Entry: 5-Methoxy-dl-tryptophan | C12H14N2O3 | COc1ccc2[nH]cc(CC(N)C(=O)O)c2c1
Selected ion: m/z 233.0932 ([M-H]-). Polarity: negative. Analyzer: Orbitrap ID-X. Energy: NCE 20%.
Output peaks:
72.0088  6;
74.0244  15;
146.0609  36;
157.0531  6;
172.0767  4;
174.0798  14;
189.1032  5;
233.0931  100
